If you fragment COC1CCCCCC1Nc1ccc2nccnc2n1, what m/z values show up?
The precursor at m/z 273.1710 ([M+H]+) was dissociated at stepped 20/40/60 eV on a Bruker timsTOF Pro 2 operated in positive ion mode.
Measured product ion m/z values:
dominant, above 30% of base peak:
147.0675 [C7H7N4+],241.1456 [C14H17N4+],273.1715 [C15H21N4O+]
intermediate, 5-30%:
95.0867 [C7H11+],130.0409 [C7H4N3+],158.0721 [C9H8N3+]
minor, below 5%:
145.0645
